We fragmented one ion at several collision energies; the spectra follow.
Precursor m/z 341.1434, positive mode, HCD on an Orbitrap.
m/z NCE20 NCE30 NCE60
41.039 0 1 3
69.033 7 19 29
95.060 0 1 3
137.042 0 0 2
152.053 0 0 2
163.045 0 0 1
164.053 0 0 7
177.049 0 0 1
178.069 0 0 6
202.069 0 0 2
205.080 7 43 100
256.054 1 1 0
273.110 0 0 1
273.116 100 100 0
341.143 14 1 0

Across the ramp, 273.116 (C14H17N4S+) is the base peak at the low end and 205.080 (C11H13N2S+) at the high end.
Precursor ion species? [M+H]+. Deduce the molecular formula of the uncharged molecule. C18H20N4OS. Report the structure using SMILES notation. Cc1cc(C)c2nc(N(CCn3cccn3)C(=O)C3CC3)sc2c1.
